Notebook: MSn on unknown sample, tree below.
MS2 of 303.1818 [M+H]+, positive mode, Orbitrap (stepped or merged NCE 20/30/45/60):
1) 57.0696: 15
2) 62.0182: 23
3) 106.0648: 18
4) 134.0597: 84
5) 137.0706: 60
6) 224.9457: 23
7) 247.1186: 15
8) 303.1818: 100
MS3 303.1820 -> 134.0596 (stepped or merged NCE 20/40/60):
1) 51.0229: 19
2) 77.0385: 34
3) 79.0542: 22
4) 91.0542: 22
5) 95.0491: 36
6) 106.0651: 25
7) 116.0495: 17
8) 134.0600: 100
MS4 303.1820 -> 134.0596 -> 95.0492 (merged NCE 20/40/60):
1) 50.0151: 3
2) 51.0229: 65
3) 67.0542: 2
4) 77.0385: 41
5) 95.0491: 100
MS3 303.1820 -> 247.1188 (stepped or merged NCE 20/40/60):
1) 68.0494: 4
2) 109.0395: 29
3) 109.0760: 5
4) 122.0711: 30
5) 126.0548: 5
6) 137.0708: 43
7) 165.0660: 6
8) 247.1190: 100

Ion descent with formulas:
C16H23N4O2+ -(C8H15N3O)-> C8H8NO+ -(C2HN)-> C6H7O+
C16H23N4O2+ -(C4H8)-> C12H15N4O2+
- Which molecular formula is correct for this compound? C16H22N4O2
- Proposed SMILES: CNc1ccccc1C(=O)N1CCC(N2CCNC2=O)CC1
